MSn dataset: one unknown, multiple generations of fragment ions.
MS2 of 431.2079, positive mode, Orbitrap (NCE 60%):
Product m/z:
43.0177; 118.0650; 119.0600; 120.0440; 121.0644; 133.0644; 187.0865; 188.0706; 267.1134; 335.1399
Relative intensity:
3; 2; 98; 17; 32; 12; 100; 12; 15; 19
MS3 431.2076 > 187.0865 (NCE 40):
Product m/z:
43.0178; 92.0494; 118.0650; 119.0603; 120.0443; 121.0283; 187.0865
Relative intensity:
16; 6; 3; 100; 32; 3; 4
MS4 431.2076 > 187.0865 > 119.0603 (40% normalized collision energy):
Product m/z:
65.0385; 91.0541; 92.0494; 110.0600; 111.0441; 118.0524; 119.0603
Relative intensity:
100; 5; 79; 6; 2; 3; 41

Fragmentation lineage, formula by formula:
C25H27N4O3+ -(C14H16N2O2)-> C11H11N2O+
Adduct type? [M+H]+
MolecularFormula: C25H26N4O3
2D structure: c1(OC)ccc(CC(=O)Nc2ccc(-c3nc(Cn4nc(C)cc4C)c(C)o3)cc2)cc1
